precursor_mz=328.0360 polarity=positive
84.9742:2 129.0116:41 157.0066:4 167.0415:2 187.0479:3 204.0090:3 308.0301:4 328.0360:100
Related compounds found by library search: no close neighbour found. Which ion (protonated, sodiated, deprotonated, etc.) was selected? [M+H]+. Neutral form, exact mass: 327.0289. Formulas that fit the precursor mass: C13H8F3N3O2S (-0.6 ppm), C10H7ClFN7O3 (+1.3 ppm), C9H7FN7O4P (+1.9 ppm); 46 CHNOPSFCl formulas within 5 ppm. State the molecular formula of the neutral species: C13H8F3N3O2S. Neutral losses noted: FH (hydrogen fluoride) to 308.0301. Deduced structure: O=c1cc(O)[nH]c2nc(Nc3cccc(C(F)(F)F)c3)sc12. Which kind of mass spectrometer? Orbitrap ID-X. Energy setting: stepped or merged NCE 20/60.
